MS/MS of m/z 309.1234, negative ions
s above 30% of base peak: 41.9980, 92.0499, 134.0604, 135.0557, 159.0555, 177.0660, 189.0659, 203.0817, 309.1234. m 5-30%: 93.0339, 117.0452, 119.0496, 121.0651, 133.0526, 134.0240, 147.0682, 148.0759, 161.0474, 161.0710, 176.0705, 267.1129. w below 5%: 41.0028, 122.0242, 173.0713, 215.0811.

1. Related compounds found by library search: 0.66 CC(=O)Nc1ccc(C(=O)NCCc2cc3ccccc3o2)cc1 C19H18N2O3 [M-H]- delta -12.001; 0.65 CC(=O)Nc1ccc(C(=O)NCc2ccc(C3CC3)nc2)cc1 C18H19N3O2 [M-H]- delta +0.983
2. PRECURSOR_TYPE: [M-H]-
3. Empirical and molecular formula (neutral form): C18H18N2O3
4. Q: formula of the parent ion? C18H17N2O3-
5. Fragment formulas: 203.0817 C11H11N2O2-; 189.0659 C10H9N2O2-; 177.0660 C9H9N2O2-; 159.0555 C9H7N2O-; 135.0557 C7H7N2O-; 134.0604 C8H8NO-; 92.0499 C6H6N-; 41.9980 CNO-
6. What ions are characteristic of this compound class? 41.9980 = cyanate
7. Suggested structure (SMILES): c1cc(NC(C)=O)ccc1C(=O)NCC1COc2ccccc21
8. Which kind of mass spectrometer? Orbitrap ID-X
9. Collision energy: NCE 45%
